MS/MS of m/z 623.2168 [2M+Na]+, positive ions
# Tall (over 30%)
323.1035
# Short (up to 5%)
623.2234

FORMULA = C14H13FN6O
RDBE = 11
INSTRUMENT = Bruker timsTOF Pro 2
COLLISION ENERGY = 20 eV
CCS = 252.1
